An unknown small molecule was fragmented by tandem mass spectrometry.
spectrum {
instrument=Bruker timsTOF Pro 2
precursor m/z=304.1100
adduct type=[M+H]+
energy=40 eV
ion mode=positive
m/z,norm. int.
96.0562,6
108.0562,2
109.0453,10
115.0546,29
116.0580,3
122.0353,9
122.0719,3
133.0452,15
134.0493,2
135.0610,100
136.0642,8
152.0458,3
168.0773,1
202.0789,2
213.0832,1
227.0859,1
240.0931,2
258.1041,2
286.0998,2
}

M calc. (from [M+H]+): 304.1100 - 1.0073 = 303.1027 Da
Formula: C15H14FN3O3, +2.7 ppm, RDBE 10 (one of 46 candidates at 10 ppm).
Fragment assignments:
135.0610 C9H8F+, loss of C6H7N3O3
133.0452 C9H6F+, loss of C6H9N3O3
122.0353 C5H4N3O+, loss of C10H11FO2
115.0546 C9H7+, loss of C6H8FN3O3
109.0453 C7H6F+, loss of C8H9N3O3; fluorobenzyl
Our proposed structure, O=C(O)Cn1ccc(NC(=O)C2(c3ccccc3F)CC2)n1, matches the formula C15H14FN3O3.
